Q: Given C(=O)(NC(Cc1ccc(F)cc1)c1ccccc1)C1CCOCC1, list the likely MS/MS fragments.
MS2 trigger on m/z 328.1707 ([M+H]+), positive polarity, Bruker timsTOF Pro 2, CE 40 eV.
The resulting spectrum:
abundant | 199.0924 [C14H12F+]; 179.0863; 121.0454 [C8H6F+]; 184.0688; 103.0547 [C8H7+]
less abundant | 178.0785 [C11H11FO+]; 183.0612; 197.0763 [C14H10F+]; 85.0653 [C5H9O+]; 101.0389 [C8H5+]
low abundance | 177.0705 [C11H10FO+]; 171.0615; 159.0606; 113.0599 [C6H9O2+]; 67.0544 [C5H7+]; 77.0387 [C6H5+]
Ion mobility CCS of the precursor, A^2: 176.4
